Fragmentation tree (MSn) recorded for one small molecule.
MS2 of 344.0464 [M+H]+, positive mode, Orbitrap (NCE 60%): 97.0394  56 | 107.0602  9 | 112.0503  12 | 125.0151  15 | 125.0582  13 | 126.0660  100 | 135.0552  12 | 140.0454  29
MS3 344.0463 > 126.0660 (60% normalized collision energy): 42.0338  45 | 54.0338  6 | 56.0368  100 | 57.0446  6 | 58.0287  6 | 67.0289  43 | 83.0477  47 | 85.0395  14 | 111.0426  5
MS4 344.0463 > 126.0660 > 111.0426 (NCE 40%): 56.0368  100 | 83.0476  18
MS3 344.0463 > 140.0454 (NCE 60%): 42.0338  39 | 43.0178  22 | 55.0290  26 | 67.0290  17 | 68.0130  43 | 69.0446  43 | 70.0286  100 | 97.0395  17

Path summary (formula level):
C13H15ClN3O4S+ -(C8H7ClO3S)-> C5H8N3O+ -(CH3)-> C4H5N3O+
C13H15ClN3O4S+ -(C8H9ClO2S)-> C5H6N3O2+
1. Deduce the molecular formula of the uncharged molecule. C13H14ClN3O4S
2. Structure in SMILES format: COc1ncc(NS(=O)(=O)Cc2cccc(Cl)c2)c(OC)n1
